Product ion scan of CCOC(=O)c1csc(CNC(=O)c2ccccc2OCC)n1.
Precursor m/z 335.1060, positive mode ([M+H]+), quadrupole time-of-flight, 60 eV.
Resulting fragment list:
> 121.029,100% <C7H5O2+>
> 93.034,30% <C6H5O+>
> 131.050,20% <C9H7O+>
> 103.055,17% <C8H7+>
> 121.066,11% <C8H9O+>
> 77.039,10% <C6H5+>
> 91.055,9% <C7H7+>
> 93.071,4% <C7H9+>
